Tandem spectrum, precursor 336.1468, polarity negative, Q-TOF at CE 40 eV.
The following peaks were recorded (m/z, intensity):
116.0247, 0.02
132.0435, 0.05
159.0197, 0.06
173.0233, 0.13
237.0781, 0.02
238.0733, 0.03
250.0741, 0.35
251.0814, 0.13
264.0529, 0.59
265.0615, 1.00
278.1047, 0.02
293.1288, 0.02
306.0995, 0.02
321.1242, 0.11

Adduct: [M-H]-
Neutral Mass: 337.1539
Precursor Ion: C18H18N5O2-
Fragments: 321.1242 C17H15N5O2-; 265.0615 C13H7N5O2-; 264.0529 C13H6N5O2-; 250.0741 C13H8N5O-; 238.0733 C12H8N5O-
Neutral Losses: CH3 (a methyl radical) to 321.1242
Formula: C18H19N5O2
Rdbe: 12
Groups: lactam; aniline nitrogen; benzene ring; pyrimidine
Smiles: n1cnc2[nH]ccc2c1Nc1ccc2c(c1)N(C)C(=O)C(C)(C)CO2
